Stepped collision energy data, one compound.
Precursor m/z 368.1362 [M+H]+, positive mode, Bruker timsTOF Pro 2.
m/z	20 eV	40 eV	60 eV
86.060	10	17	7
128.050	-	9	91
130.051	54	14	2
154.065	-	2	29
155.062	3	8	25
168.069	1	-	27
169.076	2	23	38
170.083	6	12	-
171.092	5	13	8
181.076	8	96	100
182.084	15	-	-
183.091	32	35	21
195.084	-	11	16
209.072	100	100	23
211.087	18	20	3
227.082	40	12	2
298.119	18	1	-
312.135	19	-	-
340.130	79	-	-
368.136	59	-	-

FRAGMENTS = 130.051 C5H8NO3+; 128.050 C9H6N+; 86.060 C4H8NO+
FORMULA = C18H17N5O4
SMILES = O=C(O)C1CN(C(=O)c2nnn(-c3cccc4cccnc34)c2C)CCO1
NAME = 4-[5-methyl-1-(quinolin-8-yl)-1H-1,2,3-triazole-4-carbonyl]morpholine-2-carboxylic acid
